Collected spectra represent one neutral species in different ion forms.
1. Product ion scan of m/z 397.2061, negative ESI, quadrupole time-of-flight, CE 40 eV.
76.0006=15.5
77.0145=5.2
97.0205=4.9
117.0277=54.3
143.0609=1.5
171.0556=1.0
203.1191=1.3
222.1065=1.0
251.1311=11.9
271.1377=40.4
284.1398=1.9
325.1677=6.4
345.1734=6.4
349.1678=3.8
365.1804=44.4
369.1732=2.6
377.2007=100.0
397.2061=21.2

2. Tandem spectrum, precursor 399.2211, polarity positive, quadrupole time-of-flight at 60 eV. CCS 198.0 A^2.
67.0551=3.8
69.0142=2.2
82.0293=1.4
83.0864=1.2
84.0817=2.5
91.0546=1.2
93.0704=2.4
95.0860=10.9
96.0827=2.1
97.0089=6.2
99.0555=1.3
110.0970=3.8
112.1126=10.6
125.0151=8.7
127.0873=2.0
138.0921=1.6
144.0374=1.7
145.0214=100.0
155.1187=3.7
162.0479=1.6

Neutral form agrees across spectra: 398.2134 from 397.2061 as [M-H]-, 398.2138 from 399.2211 as [M+H]+.
- Which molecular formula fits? C19H28F2N4O3
- Main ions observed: from the [M-H]- precursor, 377.2007 C19H26FN4O3-, 365.1804 C18H23F2N4O2-, 271.1377 C12H17F2N4O-, 251.1311 C12H16FN4O-, 117.0277 C4H3F2N2-
- Output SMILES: CCC1CN(C(=O)CC2(OC)CCC2)CCC1NC(=O)c1cc(C(F)F)[nH]n1
- Proper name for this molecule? 5-(difluoromethyl)-N-{3-ethyl-1-[2-(1-methoxycyclobutyl)acetyl]piperidin-4-yl}-1H-pyrazole-3-carboxamide
